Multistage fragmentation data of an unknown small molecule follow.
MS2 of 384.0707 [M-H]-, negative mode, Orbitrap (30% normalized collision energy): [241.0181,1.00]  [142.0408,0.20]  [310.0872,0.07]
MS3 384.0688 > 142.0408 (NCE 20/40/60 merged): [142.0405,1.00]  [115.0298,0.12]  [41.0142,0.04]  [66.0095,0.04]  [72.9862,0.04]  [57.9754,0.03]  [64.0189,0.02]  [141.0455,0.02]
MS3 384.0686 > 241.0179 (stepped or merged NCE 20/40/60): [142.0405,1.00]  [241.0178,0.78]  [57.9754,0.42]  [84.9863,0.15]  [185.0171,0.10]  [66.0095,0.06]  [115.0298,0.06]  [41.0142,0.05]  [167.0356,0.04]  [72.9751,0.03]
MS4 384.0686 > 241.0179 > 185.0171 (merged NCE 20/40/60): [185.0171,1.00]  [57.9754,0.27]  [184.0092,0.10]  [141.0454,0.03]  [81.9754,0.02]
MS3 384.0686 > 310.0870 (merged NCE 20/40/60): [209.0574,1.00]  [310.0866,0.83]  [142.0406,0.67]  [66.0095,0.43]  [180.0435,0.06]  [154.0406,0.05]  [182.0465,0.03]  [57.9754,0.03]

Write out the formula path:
C16H14N7OS2- -(C5H9N3S)-> C11H5N4OS- -(CN2O)-> C10H5N2S-
{"formula": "C16H15N7OS2", "smiles": "CC(C)c1nnc(NC(=O)CSc2nnc3c(n2)[nH]c2ccccc23)s1", "name": "N-(5-isopropyl-1,3,4-thiadiazol-2-yl)-2-(5H-[1,2,4]triazino[5,6-b]indol-3-ylsulfanyl)acetamide"}
